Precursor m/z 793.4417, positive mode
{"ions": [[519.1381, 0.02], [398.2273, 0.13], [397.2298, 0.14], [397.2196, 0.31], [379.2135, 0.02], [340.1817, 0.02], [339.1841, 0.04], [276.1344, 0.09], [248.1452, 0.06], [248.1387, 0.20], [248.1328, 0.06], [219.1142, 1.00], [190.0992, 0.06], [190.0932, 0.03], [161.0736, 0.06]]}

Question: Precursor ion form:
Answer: [2M+H]+
Question: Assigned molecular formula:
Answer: C22H28N4O3
Question: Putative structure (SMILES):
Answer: CCc1ccccc1NC(=O)CNC(=O)c1ccc(N2CC(C)OC(C)C2)nc1
Question: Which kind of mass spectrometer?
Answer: Bruker timsTOF Pro 2
Question: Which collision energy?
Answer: 60 eV
Question: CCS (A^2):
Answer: 289.5
